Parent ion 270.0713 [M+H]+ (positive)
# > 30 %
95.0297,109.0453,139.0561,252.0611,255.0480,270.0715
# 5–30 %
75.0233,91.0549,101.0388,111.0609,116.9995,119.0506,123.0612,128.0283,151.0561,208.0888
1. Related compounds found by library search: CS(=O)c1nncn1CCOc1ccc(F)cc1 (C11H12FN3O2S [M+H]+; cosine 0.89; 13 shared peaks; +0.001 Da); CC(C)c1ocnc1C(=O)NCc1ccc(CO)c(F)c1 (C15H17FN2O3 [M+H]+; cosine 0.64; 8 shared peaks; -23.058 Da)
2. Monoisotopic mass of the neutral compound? 269.0634
3. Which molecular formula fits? C11H12FN3O2S
4. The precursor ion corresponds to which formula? C11H13FN3O2S+
5. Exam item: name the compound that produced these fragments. 4-[2-(3-fluorophenoxy)ethyl]-3-methanesulfinyl-4H-1,2,4-triazole
6. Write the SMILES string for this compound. CS(=O)c1nncn1CCOc1cccc(F)c1
7. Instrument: Bruker timsTOF Pro 2
8. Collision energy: stepped 20/40/60 eV
9. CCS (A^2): 159.0
